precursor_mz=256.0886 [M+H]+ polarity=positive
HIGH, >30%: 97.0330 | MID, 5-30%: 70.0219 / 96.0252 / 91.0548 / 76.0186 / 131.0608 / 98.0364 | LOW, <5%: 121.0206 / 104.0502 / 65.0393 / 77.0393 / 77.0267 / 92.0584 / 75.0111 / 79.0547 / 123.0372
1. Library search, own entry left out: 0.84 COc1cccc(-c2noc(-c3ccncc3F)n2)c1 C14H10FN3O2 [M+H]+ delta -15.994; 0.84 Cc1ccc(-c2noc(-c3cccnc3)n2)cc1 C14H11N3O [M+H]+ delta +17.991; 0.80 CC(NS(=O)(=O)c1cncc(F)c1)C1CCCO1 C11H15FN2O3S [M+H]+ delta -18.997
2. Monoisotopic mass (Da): 255.0808
3. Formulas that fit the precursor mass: C14H10FN3O (+2.1 ppm), C7H18N3O3PS (+2.6 ppm), C9H16F2NO3P (-8.9 ppm); 20 CHNOPSFCl formulas within 10 ppm
4. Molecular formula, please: C14H10FN3O
5. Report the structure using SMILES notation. Cc1ccc(-c2noc(-c3cncc(F)c3)n2)cc1
6. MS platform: Bruker timsTOF Pro 2
7. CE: 60 eV
8. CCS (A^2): 164.5
